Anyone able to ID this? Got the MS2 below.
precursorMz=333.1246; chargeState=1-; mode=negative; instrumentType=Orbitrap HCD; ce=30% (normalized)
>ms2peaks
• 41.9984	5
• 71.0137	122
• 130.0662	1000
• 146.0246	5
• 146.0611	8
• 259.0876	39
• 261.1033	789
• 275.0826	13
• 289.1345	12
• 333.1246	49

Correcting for [M-H]-, the parent compound comes out at 333.1246 + 1.0073 = 334.1319 Da.
Even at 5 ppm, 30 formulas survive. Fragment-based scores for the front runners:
C11H20FN6O3P +0.1 ppm, 100%
C20H18N2O3 +0.4 ppm, 100%
C10H16F2N8O3 +1.6 ppm, 100%
C12H22N4O5S +2.4 ppm, 100%
Tie-break: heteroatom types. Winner C20H18N2O3 (+0.4 ppm, RDBE 13); runner-up C10H16F2N8O3 needs more element kinds.
Consistent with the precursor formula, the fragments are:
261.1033 C17H13N2O-, loss of C3H4O2
259.0876 C17H11N2O-, loss of C3H6O2 (methyl acetate or propionic acid)
130.0662 C9H8N-, loss of C11H9NO3
71.0137 C3H3O2-, loss of C17H14N2O
Putative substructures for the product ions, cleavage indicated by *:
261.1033 *N1C(=O)c2ccccc2C1c1c(C)[nH]c2ccccc12
259.0876 *N1C(=O)c2ccccc2C1c1c(C)[nH]c2ccccc12
130.0662 *c1c(C)[nH]c2ccccc12
71.0137 *CCC(=O)O
Everything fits Cc1[nH]c2ccccc2c1C1c2ccccc2C(=O)N1CCC(=O)O, a C20H18N2O3 molecule.
